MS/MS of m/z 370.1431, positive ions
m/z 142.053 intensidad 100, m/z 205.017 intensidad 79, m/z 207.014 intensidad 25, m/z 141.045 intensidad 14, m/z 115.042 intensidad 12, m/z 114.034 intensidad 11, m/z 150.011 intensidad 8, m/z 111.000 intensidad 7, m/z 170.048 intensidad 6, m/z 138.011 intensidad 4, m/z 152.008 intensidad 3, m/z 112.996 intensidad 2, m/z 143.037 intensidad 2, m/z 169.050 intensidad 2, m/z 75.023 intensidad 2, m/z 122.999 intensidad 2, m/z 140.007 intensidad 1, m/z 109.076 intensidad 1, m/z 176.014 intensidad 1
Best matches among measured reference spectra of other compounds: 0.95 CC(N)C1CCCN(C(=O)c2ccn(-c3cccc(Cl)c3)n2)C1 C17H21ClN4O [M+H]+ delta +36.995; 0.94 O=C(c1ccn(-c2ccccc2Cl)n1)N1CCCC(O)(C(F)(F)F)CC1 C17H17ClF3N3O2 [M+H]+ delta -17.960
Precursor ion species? [M+H]+
Formulas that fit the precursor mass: C19H20ClN5O (+0.5 ppm), C16H20F5NO3 (-1.4 ppm), C14H17F6N5 (-8.1 ppm); 89 CHNOPSFCl formulas within 10 ppm
Give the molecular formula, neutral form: C19H20ClN5O
Can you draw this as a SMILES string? c1ccc(Cl)c(-n2ccc(C(=O)N3CCC(c4c[nH]nc4C)CC3)n2)c1
Molecule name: 1-[1-(2-chlorophenyl)-1H-pyrazole-3-carbonyl]-4-(3-methyl-1H-pyrazol-4-yl)piperidine
Instrument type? Bruker timsTOF Pro 2
Collision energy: 60 eV
Collision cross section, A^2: 193.9
